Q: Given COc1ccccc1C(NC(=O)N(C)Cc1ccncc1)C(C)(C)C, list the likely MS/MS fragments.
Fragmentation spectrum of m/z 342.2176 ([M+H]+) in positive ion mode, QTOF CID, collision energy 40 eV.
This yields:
peak_mz,int,label
121.065,999,C8H9O+
135.081,746,
121.077,569,C7H9N2+
91.054,362,C7H7+
105.070,106,C8H9+
93.070,87,C7H9+
166.098,79,C8H12N3O+
80.049,43,C5H6N+
